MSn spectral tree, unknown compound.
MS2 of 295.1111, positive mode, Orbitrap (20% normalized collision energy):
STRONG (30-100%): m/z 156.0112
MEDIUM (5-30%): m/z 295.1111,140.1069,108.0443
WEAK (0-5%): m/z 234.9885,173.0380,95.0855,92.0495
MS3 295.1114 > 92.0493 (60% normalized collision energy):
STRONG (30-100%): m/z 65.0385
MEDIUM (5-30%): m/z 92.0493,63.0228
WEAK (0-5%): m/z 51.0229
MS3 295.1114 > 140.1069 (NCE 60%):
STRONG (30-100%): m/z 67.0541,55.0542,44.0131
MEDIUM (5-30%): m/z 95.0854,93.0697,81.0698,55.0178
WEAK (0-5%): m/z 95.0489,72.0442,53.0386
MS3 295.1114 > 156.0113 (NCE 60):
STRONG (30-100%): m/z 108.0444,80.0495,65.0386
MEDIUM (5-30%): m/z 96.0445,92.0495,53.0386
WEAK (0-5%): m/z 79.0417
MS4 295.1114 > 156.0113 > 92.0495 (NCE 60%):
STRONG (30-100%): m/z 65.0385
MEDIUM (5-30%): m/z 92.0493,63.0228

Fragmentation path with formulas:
C14H19N2O3S+ -(C8H13NO3S)-> C6H6N+
C14H19N2O3S+ -(C6H5NO2S)-> C8H14NO+
C14H19N2O3S+ -(C8H13NO)-> C6H6NO2S+ -(O2S)-> C6H6N+
Question: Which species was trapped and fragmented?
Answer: [M+H]+
Question: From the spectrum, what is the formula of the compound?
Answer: C14H18N2O3S
Question: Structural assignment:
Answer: C(=O)(NS(=O)(=O)Cc1cccnc1)C1CCC2CC2C1
